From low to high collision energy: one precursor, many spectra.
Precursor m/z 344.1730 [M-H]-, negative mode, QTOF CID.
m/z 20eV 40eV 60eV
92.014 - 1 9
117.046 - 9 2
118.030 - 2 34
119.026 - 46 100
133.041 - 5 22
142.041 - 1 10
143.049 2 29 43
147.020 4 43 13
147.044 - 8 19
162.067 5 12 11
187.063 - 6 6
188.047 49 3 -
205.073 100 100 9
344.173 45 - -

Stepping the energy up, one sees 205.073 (C9H9N4O2-) lose its lead to 119.026 (C6H3N2O-).
1. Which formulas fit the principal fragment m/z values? 205.073 C9H9N4O2-, 188.047 C9H6N3O2-, 162.067 C8H8N3O-, 133.041 C7H5N2O-, 119.026 C6H3N2O-, 118.030 C7H4NO-
2. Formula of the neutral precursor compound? C17H23N5O3
3. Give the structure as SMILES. Cc1nn(CC(=O)NC(=O)NC2CCCCC2C)c(=O)c(C#N)c1C
